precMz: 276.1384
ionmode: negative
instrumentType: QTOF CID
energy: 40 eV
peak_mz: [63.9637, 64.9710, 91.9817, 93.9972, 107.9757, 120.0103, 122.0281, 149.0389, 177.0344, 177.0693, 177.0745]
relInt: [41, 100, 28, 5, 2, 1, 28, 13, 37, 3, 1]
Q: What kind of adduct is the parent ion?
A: [M-H]-
Q: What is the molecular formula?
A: C11H23N3O3S
Q: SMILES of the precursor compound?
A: C(C)CNC(=O)CNS(=O)(=O)N1CCCCC1C
